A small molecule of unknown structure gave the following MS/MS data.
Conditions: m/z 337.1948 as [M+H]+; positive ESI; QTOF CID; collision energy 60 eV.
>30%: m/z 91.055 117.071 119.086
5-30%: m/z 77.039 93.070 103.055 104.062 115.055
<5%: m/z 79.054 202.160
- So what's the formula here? C18H28N2O2S
- Structure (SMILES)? Cc1ccc(CCN2CCC(N3CCS(=O)(=O)CC3)CC2)cc1
